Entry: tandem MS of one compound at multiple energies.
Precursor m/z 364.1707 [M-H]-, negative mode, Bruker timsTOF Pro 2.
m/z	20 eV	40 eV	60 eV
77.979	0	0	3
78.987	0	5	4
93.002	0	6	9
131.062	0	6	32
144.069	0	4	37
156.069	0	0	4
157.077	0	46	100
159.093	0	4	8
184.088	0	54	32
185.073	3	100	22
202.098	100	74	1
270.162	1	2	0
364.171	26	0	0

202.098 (C11H12N3O-) dominates at low energy and 157.077 (C10H9N2-) at high energy.
For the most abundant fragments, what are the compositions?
202.098 C11H12N3O-; 185.073 C11H9N2O-; 184.088 C11H10N3-; 157.077 C10H9N2-; 144.069 C9H8N2-; 131.062 C8H7N2-
From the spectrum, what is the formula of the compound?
C18H27N3O3S
Connectivity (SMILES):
Cc1cccc2[nH]c(CCC(=O)NC(CC(C)C)CS(C)(=O)=O)nc12
Any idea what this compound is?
N-[(2R)-1-methanesulfonyl-4-methylpentan-2-yl]-3-(4-methyl-1H-1,3-benzodiazol-2-yl)propanamide
